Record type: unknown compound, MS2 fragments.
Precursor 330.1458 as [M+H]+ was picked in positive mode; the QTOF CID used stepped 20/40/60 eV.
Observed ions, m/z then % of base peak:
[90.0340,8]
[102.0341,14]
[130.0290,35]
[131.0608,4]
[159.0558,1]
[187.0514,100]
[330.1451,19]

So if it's [M+H]+, the molecule itself is 330.1458 - 1.0073 = 329.1385 Da.
Exam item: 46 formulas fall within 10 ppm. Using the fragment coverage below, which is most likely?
C10H19N9O2S +0.9 ppm, 100%
C17H19N3O4 +2.9 ppm, 100%
C11H20N7O3P +6.1 ppm, 100%
C10H16FN9O3 +7.6 ppm, 100%
C8H18F3N9S +8.3 ppm, 84%
Rather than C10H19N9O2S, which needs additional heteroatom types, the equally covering C17H19N3O4 is selected (+2.9 ppm, RDBE 10).
Assigned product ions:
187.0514 C10H7N2O2+, loss of C7H13NO2
131.0608 C8H7N2+, loss of C9H13NO4
130.0290 C8H4NO+, loss of C9H16N2O3
102.0341 C7H4N+, loss of C10H16N2O4
90.0340 C6H4N+, loss of C11H16N2O4
Note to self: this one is Cc1noc(-c2ccccc2C(=O)NCC2OC(=O)CC2(C)C)n1, C17H19N3O4.
